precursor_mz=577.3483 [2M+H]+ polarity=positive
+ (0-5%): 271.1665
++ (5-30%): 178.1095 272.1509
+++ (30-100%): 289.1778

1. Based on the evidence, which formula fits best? C14H20N6O
2. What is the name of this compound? 6-methyl-5-{[3-(propan-2-yl)-[1,2,4]triazolo[4,3-a]pyrazin-8-yl]amino}piperidin-2-one
3. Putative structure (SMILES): C(C)(C)c1nnc2c(NC3CCC(=O)NC3C)nccn12
4. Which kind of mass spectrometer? Bruker timsTOF Pro 2
5. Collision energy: 20/40/60 eV combined
6. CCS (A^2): 239.1
